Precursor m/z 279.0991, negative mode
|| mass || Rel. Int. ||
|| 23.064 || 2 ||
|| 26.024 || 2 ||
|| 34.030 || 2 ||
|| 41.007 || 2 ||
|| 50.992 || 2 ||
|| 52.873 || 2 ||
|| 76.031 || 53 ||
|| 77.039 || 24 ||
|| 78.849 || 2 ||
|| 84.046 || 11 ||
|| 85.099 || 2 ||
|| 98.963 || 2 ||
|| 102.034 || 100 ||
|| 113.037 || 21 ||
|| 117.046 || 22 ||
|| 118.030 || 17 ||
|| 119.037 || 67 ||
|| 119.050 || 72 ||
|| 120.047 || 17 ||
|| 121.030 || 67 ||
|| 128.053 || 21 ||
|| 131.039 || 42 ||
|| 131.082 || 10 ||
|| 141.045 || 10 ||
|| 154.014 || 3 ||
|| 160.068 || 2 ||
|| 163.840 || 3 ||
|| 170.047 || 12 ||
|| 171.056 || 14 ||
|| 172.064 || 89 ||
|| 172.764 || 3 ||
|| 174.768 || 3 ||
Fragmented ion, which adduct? [M-H]-. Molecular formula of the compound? C13H16N2O5. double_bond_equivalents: 7. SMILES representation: COCC(C)(NC(=O)c1ccc(C(=O)O)cc1)C(N)=O. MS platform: Bruker timsTOF Pro 2. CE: 60 eV. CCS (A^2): 175.2.
